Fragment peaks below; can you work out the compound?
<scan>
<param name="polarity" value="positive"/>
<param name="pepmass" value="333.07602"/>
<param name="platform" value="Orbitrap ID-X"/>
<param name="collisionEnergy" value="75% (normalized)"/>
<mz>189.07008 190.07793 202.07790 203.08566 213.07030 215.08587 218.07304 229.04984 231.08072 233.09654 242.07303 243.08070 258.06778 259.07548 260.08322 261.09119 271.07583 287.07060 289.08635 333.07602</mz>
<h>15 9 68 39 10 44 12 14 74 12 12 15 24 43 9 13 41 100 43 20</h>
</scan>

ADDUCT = [M+H]+
NEUTRAL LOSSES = CO2 (carbon dioxide) to 289.08635; CH2O2 (formic acid (or H2O + CO)) to 287.07060
FORMULA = C20H12O5
NAME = fluorescein
SMILES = C1(=O)OC2(c3ccc(O)cc3Oc3cc(O)ccc32)c2ccccc21
